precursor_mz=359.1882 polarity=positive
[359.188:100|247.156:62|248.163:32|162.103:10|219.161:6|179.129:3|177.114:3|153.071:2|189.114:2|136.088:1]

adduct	[M+H]+
formula	C19H23FN4O2
groups	amide; benzene ring; piperidine; pyrimidine; aryl fluoride
smiles	Nc1nccc(C2CCCN(C(=O)C(C)(C)Oc3ccc(F)cc3)C2)n1
instrument	Bruker timsTOF Pro 2
collision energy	20 eV
ccs	179.5
